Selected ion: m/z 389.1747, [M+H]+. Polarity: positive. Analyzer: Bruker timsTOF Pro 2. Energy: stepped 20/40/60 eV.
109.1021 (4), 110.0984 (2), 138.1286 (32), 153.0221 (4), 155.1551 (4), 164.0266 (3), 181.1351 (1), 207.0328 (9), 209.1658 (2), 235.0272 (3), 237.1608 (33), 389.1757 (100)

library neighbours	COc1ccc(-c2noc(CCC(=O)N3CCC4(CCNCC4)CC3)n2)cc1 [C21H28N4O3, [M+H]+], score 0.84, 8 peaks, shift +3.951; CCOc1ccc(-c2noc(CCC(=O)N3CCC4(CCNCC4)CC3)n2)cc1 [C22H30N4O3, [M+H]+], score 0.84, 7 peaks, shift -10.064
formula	C20H25ClN4O2
smiles	C1CC2(CCN1)CCN(C(=O)CCc1nc(-c3ccc(Cl)cc3)no1)CC2
